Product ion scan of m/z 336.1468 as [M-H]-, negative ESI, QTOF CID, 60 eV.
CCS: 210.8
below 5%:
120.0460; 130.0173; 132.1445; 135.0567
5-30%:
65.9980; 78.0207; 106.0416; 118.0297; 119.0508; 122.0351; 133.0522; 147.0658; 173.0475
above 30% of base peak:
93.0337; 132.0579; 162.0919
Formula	C18H19N5O2
Smiles	Cc1nc2ccc(NC(=O)N3CCCC3c3ccc(O)cc3)cn2n1
